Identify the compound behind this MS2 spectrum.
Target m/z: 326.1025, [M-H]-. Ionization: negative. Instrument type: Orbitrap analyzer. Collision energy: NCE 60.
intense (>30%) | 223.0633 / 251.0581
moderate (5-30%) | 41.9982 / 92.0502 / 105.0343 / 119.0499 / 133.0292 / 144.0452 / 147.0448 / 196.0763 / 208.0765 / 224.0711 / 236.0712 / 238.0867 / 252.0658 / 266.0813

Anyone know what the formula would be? C18H17NO5. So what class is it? Phenylpropanoids and polyketides > Cinnamic acids and derivatives > Cinnamic acid amides. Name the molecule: tranilast. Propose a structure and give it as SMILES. c1(C=CC(=O)Nc2ccccc2C(=O)O)ccc(OC)c(OC)c1.
